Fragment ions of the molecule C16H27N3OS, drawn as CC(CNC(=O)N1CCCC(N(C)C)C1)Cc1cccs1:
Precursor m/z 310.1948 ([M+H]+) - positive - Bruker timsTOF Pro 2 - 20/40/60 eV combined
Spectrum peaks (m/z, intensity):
84.0812 | 100 "C5H10N+" / 97.0113 | 4 "C5H5S+" / 110.0606 | 2 "C6H8NO+" / 112.0763 | 2 "C6H10NO+" / 127.1233 | 4 "C7H15N2+" / 129.1392 | 3 "C7H17N2+" / 155.1186 | 10 "C8H15N2O+" / 265.1374 | 32 "C14H21N2OS+" / 267.1349 | 2 / 310.1953 | 75 "C16H28N3OS+"
CCS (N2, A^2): 172.3
